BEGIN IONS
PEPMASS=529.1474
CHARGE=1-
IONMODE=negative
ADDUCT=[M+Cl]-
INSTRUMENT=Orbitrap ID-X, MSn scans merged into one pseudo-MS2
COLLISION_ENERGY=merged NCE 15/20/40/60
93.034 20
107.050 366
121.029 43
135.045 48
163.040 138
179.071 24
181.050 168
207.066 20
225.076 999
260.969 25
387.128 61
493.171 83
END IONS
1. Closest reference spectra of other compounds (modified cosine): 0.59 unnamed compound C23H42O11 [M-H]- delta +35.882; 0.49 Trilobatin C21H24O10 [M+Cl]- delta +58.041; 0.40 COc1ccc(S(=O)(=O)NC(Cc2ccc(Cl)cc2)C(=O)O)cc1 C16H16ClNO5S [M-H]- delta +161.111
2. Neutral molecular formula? C24H30O11
3. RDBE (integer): 10
4. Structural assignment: CC(O)C(O)(Cc1ccc(O)cc1)C(=O)OCc1ccc(OC2OC(CO)C(O)C(O)C2O)cc1
5. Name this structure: challenge-204
